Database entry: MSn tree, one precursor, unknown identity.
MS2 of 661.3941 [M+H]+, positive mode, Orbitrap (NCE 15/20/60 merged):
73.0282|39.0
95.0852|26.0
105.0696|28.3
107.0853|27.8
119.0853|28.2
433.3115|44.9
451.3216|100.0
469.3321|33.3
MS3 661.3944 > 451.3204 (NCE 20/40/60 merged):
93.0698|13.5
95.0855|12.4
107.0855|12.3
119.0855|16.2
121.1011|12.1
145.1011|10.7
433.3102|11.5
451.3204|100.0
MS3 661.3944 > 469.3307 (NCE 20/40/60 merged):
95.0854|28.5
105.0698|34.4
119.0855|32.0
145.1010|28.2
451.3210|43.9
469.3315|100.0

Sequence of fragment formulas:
C37H57O10+ -(C7H14O7)-> C30H43O3+
C37H57O10+ -(C7H12O6)-> C30H45O4+
Question: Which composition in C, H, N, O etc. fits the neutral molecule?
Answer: C37H56O10
Question: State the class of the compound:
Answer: Cycloartanols and derivatives
Question: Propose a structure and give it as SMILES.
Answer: CC(=O)OC1CC23CC24CCC(OC2OCC(O)C(O)C2O)C(C)(C)C4CCC3C2(C)CC3OC4(CC(C)C3C12C)OCC1(C)OC14
Question: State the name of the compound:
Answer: 26-Deoxyactein
